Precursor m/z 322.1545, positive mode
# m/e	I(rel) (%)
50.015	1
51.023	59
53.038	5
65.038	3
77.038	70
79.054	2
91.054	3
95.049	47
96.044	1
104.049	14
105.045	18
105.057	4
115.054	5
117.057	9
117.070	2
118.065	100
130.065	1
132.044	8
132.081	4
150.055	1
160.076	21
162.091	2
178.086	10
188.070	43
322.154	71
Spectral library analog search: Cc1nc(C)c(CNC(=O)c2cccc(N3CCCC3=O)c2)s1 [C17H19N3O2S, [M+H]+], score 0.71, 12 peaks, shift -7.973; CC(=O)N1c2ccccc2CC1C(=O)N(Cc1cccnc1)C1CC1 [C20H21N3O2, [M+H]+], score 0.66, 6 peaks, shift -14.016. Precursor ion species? [M+H]+. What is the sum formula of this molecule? C19H19N3O2. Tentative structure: CC(=NNC(=O)c1cccc(N2CCCC2=O)c1)c1ccccc1. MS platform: Orbitrap ID-X, MSn scans merged into one pseudo-MS2. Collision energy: NCE 20/30/40/60 merged.
